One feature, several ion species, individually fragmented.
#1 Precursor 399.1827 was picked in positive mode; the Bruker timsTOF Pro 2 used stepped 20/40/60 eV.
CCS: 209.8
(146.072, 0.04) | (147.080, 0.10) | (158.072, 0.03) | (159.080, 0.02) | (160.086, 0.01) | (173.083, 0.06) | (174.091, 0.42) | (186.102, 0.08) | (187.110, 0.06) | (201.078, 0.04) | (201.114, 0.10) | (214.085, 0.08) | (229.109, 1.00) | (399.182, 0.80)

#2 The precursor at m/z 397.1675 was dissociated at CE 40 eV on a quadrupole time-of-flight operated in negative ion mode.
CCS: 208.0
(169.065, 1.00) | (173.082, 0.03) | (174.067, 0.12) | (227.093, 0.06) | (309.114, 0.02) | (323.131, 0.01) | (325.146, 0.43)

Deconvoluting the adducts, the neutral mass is 398.1754 from 399.1827 as [M+H]+; 398.1748 from 397.1675 as [M-H]-.
Formula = C24H22N4O2
Fragments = from the [M-H]- precursor, 325.146 C21H17N4-, 227.093 C12H11N4O-, 173.082 C9H9N4-, 169.065 C12H9O-
Name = 2-{[1,1'-biphenyl]-4-yloxy}-N-[3-(4-methyl-4H-1,2,4-triazol-3-yl)phenyl]propanamide
Smiles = CC(Oc1ccc(-c2ccccc2)cc1)C(=O)Nc1cccc(-c2nncn2C)c1
